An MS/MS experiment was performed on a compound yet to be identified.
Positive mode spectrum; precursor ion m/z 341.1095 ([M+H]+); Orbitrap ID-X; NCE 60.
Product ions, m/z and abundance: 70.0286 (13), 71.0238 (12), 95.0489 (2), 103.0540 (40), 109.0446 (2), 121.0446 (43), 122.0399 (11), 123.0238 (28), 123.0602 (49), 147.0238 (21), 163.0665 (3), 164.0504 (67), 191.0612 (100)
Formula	C19H14F2N2O2
Groups	ketone; benzene ring; pyrimidine; aryl fluoride
Smiles	CC(C(=O)c1ccc(F)cc1)n1cnc(-c2ccc(F)cc2)cc1=O
